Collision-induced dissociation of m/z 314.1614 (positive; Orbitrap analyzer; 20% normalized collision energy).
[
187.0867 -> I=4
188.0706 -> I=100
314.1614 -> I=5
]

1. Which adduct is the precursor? [M+H]+
2. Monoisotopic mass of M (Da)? 313.1539
3. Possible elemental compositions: C16H19N5O2 (+0.8 ppm), C11H22F3N5S (-2.2 ppm), C10H25Cl2N7 (-2.3 ppm), C13H23ClF3N3 (+2.8 ppm), C11H20ClN9 (+3.5 ppm); 12 CHNOPSFCl formulas within 5 ppm
4. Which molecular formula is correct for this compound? C16H19N5O2
5. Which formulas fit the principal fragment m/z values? 188.0706 C11H10NO2+, 187.0867 C11H11N2O+
6. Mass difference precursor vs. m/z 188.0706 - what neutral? C5H10N4
7. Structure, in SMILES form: CC(NC(=O)c1ccccc1N1CCCC1=O)c1nncn1C
